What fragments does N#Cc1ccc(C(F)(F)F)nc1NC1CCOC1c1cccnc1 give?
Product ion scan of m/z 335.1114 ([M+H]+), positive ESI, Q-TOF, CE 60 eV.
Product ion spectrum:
80.0502 82
92.0502 50
93.0578 80
103.0550 45
108.0450 48 = C6H6NO+
110.0608 100 = C6H8NO+
118.0653 41 = C8H8N+
120.0452 27 = C7H6NO+
130.0660 59
131.0499 48 = C9H7O+
148.0766 72 = C9H10NO+
171.0175 36 = C7H2F3N2+
